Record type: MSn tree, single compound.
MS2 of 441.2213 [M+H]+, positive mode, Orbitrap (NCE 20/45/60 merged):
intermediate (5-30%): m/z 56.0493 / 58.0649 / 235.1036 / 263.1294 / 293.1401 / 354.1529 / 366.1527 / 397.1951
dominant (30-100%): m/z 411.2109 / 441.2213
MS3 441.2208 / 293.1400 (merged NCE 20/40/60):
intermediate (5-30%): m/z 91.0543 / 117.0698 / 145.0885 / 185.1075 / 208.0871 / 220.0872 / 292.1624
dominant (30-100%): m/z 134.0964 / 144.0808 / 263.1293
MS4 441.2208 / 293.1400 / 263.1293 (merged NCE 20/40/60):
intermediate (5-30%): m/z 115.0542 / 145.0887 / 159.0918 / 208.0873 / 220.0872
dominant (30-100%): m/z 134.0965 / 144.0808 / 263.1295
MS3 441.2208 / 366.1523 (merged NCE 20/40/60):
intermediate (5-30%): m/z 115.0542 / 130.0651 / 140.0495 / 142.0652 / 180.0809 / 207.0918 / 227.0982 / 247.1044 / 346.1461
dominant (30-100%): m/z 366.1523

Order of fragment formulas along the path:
C23H27F2N6O+, minus C3H9NO gives C20H18F2N5+
formula	C23H26F2N6O
smiles	N#Cc1ccnc(Nc2cc(C3CCN(C4COC4)CC3)cc(N3CCC(F)(F)C3)n2)c1
